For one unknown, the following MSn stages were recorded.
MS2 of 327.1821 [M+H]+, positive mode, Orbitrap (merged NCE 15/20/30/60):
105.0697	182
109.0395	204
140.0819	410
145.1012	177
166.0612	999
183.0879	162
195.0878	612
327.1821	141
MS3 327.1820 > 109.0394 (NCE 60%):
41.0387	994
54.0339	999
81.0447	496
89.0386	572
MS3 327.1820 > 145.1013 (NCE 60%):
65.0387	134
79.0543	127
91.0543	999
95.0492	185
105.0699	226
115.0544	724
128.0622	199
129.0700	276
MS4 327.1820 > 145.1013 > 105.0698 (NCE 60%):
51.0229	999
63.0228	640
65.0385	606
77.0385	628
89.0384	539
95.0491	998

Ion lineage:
C18H23N4O2+ -(C13H18N2O)-> C5H5N2O+
C18H23N4O2+ -(C7H10N4O2)-> C11H13+ -(C3H4)-> C8H9+
Question: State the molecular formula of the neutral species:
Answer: C18H22N4O2
Question: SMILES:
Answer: CC1(C)CN(C(=O)NCc2nc(C3CC3)no2)C1c1ccccc1
Question: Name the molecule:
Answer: N-[(3-cyclopropyl-1,2,4-oxadiazol-5-yl)methyl]-3,3-dimethyl-2-phenylazetidine-1-carboxamide
